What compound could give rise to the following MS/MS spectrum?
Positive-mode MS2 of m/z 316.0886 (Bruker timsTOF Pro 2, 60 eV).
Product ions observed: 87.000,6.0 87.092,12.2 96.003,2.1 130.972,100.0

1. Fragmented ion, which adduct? [M+H]+
2. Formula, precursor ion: C13H19ClN3O2S+
3. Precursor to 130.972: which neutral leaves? C8H15N3O2
4. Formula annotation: C13H18ClN3O2S
5. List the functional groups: amide, urea, piperazine, thiophene, aryl chloride
6. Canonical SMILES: C(=O)(NCC)N1CCN(C(=O)Cc2ccc(Cl)s2)CC1
